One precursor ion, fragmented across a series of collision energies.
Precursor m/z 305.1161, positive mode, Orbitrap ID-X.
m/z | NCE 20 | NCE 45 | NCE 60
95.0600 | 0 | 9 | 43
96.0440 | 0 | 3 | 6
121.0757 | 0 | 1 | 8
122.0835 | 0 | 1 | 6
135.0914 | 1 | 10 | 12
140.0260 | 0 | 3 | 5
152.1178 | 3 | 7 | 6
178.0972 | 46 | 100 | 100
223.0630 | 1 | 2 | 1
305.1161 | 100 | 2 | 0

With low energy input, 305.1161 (C15H18ClN4O+) is the prominent product ion; with high energy input, 178.0972 (C9H12N3O+) is.
Adduct: [M+H]+
Fragments: 178.0972 C9H12N3O+; 135.0914 C8H11N2+; 95.0600 C5H7N2+
Formula: C15H17ClN4O
Name: N-(2-chlorophenyl)-3-[(4-methyl-1H-pyrazol-1-yl)methyl]azetidine-1-carboxamide
Smiles: Cc1cnn(CC2CN(C(=O)Nc3ccccc3Cl)C2)c1
